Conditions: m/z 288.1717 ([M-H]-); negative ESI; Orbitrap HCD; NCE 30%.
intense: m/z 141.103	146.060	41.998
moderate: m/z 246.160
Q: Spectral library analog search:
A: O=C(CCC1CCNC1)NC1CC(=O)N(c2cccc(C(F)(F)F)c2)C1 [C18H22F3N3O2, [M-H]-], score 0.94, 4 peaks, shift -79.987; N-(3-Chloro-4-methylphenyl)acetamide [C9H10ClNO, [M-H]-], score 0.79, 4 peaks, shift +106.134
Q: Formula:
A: C16H23N3O2
Q: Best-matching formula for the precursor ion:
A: C16H22N3O2-
Q: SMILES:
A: NC(=O)C(Cc1ccccc1)NC(=O)CCC1CCNC1
Q: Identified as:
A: 3-phenyl-2-[3-(pyrrolidin-3-yl)propanamido]propanamide
